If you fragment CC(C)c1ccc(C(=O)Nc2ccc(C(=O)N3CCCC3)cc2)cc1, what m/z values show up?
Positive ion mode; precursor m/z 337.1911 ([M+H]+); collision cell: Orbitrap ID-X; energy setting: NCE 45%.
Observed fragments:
<pre>
#1 147.080 / 100
#2 266.118 / 33
#3 98.060 / 27
#4 121.028 / 16
#5 55.054 / 15
#6 337.191 / 11
</pre>
